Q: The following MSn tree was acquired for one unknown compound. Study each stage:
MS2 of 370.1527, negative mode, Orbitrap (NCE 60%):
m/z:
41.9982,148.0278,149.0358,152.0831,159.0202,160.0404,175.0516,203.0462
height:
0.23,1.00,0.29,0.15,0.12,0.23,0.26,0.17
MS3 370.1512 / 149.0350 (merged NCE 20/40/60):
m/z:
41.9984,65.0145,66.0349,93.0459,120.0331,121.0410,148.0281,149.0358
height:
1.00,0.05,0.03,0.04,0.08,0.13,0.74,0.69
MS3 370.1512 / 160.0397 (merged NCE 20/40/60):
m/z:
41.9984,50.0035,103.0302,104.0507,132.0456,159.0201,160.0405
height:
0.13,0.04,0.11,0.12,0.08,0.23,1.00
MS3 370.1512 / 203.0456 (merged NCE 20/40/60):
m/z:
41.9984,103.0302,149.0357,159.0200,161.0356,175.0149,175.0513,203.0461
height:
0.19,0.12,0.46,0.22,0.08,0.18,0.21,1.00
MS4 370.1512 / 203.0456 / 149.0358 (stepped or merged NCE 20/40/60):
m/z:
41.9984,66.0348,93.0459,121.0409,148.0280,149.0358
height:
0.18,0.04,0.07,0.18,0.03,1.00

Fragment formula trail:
C18H20N5O4-, minus C11H15N3O2 gives C7H5N2O2-
C18H20N5O4-, minus C9H14N4O2 gives C9H6NO2-
C18H20N5O4-, minus C8H13N3O gives C10H7N2O3-, minus C3H2O gives C7H5N2O2-
{"adduct": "[M-H]-", "formula": "C18H21N5O4", "smiles": "Cc1noc(C2CCN(C(=O)Nc3ccc4c(c3)NC(=O)C(C)O4)CC2)n1"}
